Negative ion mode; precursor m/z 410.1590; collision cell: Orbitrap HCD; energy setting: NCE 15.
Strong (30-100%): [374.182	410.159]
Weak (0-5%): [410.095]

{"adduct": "[M+Cl]-", "candidate_formulas": "C13H26ClN9O2 (-0.5 ppm), C18H25N5O4 (-2.8 ppm), C12H30ClN5O6 (+3.0 ppm), C10H27ClFN9O3 (-3.6 ppm), C21H27ClFN3 (+4.9 ppm); 29 CHNOPSFCl formulas within 5 ppm", "formula": "C18H25N5O4", "smiles": "COc1cc(C(=O)NCc2nnnn2C2CCCCC2)cc(OC)c1OC"}
